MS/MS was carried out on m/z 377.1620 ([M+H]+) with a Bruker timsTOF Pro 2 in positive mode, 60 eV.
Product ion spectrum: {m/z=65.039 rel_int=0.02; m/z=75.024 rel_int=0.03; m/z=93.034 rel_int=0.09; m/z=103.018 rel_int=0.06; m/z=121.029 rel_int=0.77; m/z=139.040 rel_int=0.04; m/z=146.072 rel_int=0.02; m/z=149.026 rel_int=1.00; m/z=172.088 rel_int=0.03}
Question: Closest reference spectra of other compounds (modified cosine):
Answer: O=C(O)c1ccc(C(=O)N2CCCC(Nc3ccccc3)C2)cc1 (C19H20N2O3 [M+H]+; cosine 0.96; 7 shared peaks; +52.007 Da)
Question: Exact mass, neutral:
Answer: 376.1535
Question: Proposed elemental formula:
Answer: C21H20N4O3
Question: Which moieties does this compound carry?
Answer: carboxylic acid, amide, benzene ring, piperidine
Question: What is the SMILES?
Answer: c1cc(C(=O)N2CCC(c3nc(-c4ccccc4)n[nH]3)CC2)ccc1C(=O)O
